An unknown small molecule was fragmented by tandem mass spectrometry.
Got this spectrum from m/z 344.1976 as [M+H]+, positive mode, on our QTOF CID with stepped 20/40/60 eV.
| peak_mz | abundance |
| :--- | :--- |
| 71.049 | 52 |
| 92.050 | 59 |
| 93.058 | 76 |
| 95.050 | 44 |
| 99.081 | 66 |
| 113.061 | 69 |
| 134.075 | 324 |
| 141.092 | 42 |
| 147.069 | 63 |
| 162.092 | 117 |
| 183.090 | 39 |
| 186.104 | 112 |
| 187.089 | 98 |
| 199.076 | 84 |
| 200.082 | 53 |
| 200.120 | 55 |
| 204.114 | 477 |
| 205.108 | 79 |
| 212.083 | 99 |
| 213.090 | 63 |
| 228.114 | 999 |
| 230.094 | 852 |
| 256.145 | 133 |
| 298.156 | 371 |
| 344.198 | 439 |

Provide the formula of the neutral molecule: C19H25N3O3
Structure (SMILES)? CCOC1CC(Cc2nc(-c3cccc(NC(=O)C(C)C)c3)no2)C1
